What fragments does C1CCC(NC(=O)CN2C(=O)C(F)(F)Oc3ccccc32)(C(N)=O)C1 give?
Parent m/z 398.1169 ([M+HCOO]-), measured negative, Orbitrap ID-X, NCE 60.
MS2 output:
41.998 | 22 = CNO-; 44.998 | 9; 102.034 | 22 = C7H4N-; 118.029 | 48 = C7H4NO-; 120.045 | 7 = C7H6NO-; 127.087 | 5 = C6H11N2O-; 134.024 | 100 = C7H4NO2-; 148.040 | 8 = C8H6NO2-; 151.087 | 5 = C8H11N2O-; 153.066 | 54 = C7H9N2O2-; 158.024 | 8 = C9H4NO2-; 184.021 | 99; 198.037 | 5; 224.016 | 5 = C10H4F2NO3-; 241.098 | 9 = C14H13N2O2-; 284.104 | 18 = C15H14N3O3-
